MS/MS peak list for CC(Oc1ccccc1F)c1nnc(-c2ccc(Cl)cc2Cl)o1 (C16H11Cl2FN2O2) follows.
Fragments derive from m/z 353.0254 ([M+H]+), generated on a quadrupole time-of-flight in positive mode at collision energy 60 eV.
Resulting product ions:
mz,intensity,formula
172.9560,100,
171.9719,27,
144.9611,26,C6H3Cl2+
240.9936,14,
197.9878,10,
170.9643,8,
109.0453,7,C7H6F+
95.0297,7,C6H4F+
91.0547,6,C7H7+
108.9844,5,C6H2Cl+
185.9751,4,
158.9642,3,
123.9950,3,
139.0559,3,C8H8FO+
